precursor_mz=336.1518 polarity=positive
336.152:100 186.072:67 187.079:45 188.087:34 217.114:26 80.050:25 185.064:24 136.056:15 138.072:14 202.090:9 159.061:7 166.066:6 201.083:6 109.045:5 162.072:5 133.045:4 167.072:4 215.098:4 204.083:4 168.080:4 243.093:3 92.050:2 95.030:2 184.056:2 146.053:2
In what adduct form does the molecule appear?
[M+H]+
Monoisotopic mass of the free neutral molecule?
335.1434
Formula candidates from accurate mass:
C22H22ClN (+1.3 ppm), C20H18FN3O (+3.4 ppm), C9H20F3N5O5 (+8.6 ppm); 44 CHNOPSFCl formulas within 10 ppm
Give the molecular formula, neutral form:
C20H18FN3O
Formula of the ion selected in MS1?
C20H19FN3O+
Which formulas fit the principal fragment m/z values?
188.087 C12H11FN+, 187.079 C12H10FN+, 186.072 C12H9FN+
Q: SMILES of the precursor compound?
CN(C(=O)Nc1ccccc1)C(c1ccc(F)cc1)c1cccnc1
Which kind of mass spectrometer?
Bruker timsTOF Pro 2
CE:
20/40/60 eV combined
CCS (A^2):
186.4
